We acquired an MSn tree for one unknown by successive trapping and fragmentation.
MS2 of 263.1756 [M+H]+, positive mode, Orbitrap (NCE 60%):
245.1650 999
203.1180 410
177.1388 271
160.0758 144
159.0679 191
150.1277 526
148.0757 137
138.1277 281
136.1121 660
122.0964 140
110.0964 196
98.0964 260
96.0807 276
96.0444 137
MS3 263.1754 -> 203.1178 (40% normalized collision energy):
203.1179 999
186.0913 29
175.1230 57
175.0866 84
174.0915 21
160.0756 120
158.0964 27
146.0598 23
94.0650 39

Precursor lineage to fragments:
C15H23N2O2+ -(C3H8O)-> C12H15N2O+
FORMULA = C15H22N2O2
NP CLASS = Alkaloids; Lysine alkaloids
SMILES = O=C1C=CCC2C3CCC[N+]4([O-])CCCC(CN12)C34
NAME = Oxysophocarpine
